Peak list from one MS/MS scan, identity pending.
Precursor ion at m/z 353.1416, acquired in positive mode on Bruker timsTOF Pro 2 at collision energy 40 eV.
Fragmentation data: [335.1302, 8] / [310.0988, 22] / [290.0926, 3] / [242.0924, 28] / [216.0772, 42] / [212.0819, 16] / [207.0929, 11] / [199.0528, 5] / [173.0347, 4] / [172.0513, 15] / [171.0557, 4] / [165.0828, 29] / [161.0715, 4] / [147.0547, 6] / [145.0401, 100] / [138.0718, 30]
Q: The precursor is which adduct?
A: [M+H]+
Q: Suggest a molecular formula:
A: C19H17FN4O2
Q: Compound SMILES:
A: N1(c2ccccc2F)CCN(C(=O)c2nc3ccccc3c(=O)[nH]2)CC1
Q: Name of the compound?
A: 2-[4-(2-fluorophenyl)piperazine-1-carbonyl]-3,4-dihydroquinazolin-4-one
